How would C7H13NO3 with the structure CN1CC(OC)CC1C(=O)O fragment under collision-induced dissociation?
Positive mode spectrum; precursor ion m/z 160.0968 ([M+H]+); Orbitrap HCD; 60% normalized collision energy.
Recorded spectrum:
mz = 82.0648 67.0413 80.0492 55.0540 83.0726 65.0383 42.0337 69.0332
Rel. Int. = 100 20 4 3 2 2 2 2
label = [C5H8N+] [C4H5N+] [C5H6N+] [C4H7+] [C5H9N+] [C5H5+] [C2H4N+] [C4H5O+]
